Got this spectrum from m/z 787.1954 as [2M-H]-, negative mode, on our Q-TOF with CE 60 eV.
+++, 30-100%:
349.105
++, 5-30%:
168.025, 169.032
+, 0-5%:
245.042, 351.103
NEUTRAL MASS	394.1021
FORMULA	C18H22N2O4S2
SMILES	Cc1ccc(S(=O)(=O)N2CCN(Cc3csc(C(=O)O)c3)CC2)cc1C
